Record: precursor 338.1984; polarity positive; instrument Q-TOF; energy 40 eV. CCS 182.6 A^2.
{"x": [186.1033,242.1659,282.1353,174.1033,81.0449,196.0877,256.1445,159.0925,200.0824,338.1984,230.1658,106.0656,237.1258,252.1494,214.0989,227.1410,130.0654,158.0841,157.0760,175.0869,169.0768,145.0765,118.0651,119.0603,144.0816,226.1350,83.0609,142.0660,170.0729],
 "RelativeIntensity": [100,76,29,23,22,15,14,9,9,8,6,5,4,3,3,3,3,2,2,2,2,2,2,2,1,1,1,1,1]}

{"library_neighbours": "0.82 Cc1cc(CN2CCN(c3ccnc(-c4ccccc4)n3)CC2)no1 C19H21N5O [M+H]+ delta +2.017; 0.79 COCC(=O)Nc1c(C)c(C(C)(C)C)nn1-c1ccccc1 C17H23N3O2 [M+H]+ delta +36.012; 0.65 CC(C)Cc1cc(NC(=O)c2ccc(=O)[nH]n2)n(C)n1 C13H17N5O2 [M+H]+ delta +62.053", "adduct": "[M+H]+", "formula": "C19H23N5O", "neutral_losses": "C4H8 (butene) to 282.1353", "smiles": "Cc1c(C(C)(C)C)nn(-c2ccccc2)c1NC(=O)Cn1cccn1", "name": "N-(3-tert-butyl-4-methyl-1-phenyl-1H-pyrazol-5-yl)-2-(1H-pyrazol-1-yl)acetamide"}
